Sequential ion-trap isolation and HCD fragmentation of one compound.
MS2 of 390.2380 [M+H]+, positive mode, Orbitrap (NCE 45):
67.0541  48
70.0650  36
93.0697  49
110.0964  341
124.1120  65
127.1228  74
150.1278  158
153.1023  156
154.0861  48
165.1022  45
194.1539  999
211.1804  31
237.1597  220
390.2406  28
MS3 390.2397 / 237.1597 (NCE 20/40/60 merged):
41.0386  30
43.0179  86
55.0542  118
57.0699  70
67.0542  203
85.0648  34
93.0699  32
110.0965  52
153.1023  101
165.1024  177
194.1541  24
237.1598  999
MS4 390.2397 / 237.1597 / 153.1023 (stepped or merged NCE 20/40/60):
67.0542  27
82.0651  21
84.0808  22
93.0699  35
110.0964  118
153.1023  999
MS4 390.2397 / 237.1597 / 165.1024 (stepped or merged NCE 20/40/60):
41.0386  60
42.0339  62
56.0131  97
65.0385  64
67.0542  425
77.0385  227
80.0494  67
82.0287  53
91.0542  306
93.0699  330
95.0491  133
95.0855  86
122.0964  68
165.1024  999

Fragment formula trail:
C21H32N3O4+, minus C8H11NO2 gives C13H21N2O2+, minus C5H8O gives C8H13N2O+
C21H32N3O4+, minus C8H11NO2 gives C13H21N2O2+, minus C4H8O gives C9H13N2O+
{"formula": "C21H31N3O4", "smiles": "COc1cccc(NC(=O)NC2CC3CCC(C2)N3C2CCOCC2)c1OC"}
